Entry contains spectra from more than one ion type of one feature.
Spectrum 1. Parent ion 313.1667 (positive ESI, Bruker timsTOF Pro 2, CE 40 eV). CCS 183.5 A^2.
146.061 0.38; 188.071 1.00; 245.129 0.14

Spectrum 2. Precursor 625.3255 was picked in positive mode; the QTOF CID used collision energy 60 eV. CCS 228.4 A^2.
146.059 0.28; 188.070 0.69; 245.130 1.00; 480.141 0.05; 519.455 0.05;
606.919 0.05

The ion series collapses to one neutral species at 312.1594 from 313.1667 as [M+H]+, 312.1591 from 625.3255 as [2M+H]+.
- Elemental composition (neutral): C17H20N4O2
- What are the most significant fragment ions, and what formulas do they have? from the [M+H]+ precursor, 245.129 C14H17N2O2+; 188.071 C11H10NO2+; 146.061 C9H8NO+
- Elucidated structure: CC(=O)N1CCc2cc(C(=O)NCCCn3ccnc3)ccc21
